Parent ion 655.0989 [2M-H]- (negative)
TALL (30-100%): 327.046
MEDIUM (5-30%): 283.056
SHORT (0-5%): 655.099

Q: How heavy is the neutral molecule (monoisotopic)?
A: 328.0529
Q: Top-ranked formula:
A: C13H13FN2O5S
Q: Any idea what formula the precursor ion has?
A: C26H25F2N4O10S2-
Q: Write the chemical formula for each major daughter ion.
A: 327.046 C13H12FN2O5S-
Q: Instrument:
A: Bruker timsTOF Pro 2
Q: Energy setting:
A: 20 eV
Q: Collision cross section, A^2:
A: 227.2
